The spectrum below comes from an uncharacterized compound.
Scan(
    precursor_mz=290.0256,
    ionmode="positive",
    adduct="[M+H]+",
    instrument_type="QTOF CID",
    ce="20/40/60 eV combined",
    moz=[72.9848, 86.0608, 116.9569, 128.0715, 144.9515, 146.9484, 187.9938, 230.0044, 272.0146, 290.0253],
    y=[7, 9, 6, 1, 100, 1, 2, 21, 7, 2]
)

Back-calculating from [M+H]+, 290.0256 - 1.0073 yields a neutral mass of 289.0183 Da.
Searched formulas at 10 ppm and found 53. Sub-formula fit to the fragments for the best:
C7H13FNO6PS -0.7 ppm, 95%
C11H12ClNO4S +2.7 ppm, 100%
C10H12NO5PS +3.3 ppm, 95%
Going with C11H12ClNO4S here - most fragments fit it, +2.7 ppm off, RDBE 6.
Formulas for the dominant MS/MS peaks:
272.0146 C11H11ClNO3S+, loss of water (H2O)
230.0044 C9H9ClNO2S+, loss of acetic acid (C2H4O2)
144.9515 C5H2ClOS+, loss of C6H11NO3
116.9569 C4H2ClS+, loss of C7H11NO4
86.0608 C4H8NO+, loss of C7H5ClO3S
Product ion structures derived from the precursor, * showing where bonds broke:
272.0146 *C(=O)CC1COCCN1C(=O)c1ccc(Cl)s1
230.0044 *C1COCCN1C(=O)c1ccc(Cl)s1
144.9515 *C(=O)c1ccc(Cl)s1
116.9569 *c1ccc(Cl)s1
Spectrum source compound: C1OCCN(C(=O)c2ccc(Cl)s2)C1CC(=O)O, C11H12ClNO4S.
